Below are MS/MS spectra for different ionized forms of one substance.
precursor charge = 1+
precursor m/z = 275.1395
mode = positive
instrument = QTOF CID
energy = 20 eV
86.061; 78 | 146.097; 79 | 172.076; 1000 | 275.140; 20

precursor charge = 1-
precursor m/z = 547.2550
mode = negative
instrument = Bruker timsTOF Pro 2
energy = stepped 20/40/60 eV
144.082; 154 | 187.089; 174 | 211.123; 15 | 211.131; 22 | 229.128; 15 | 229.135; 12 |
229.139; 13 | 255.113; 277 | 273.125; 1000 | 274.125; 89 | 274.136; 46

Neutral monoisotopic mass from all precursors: 274.1322 from 275.1395 as [M+H]+, 274.1311 from 547.2550 as [2M-H]-.
Question: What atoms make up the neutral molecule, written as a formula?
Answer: C15H18N2O3
Question: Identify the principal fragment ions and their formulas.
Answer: from the [2M-H]- precursor, 273.125 C15H17N2O3-; 255.113 C15H15N2O2-; 187.089 C11H11N2O-; 144.082 C10H10N-
Question: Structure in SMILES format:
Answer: Cc1ccc2[nH]c(C(=O)NCCCC(=O)O)cc2c1C
